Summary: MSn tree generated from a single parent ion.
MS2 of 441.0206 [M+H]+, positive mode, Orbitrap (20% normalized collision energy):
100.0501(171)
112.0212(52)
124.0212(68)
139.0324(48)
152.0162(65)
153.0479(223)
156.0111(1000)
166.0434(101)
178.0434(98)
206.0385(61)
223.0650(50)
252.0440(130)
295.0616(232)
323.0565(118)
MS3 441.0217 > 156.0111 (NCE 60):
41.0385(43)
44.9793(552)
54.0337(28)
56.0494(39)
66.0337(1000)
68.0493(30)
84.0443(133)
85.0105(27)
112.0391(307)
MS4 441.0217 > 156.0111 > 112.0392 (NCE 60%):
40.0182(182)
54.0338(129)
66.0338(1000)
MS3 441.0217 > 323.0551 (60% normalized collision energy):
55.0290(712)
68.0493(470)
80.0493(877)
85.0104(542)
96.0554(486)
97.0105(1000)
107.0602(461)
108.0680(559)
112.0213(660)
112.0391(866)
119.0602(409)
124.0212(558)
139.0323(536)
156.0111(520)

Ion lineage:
C13H13N8O4S3+ -(C7H7N7O2S2)-> C6H6NO2S+ -(CS)-> C5H6NO2+
C13H13N8O4S3+ -(C2H2N2S2)-> C11H11N6O4S+
formula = C13H12N8O4S3
smiles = O=C(Cn1cnnn1)NC1C(=O)N2C(C(=O)O)=C(CSc3nncs3)CSC12
name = Ceftezole
